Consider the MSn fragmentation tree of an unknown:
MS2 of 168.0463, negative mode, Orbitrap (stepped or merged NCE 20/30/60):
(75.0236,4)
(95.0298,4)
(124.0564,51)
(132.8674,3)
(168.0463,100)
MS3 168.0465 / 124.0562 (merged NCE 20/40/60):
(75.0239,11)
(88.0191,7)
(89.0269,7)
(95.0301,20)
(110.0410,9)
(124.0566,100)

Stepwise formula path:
C8H7FNO2-, minus CO2 gives C7H7FN-
adduct	[M-H]-
formula	C8H8FNO2
smiles	O=C(O)CNc1cccc(F)c1
